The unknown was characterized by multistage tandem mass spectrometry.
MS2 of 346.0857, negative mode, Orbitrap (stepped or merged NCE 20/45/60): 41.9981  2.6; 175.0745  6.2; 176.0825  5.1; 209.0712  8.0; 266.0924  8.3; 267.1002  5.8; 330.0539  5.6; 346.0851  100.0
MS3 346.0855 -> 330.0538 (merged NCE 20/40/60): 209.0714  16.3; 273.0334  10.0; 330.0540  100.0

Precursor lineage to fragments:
C16H16N3O4S- -(CH4)-> C15H12N3O4S-
Which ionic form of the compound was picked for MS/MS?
[M-H]-
Give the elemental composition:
C16H17N3O4S
Inferred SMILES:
COc1ccccc1S(=O)(=O)Nc1ccc2c(c1)CN(C)C(=O)N2
Q: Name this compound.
PFI-1
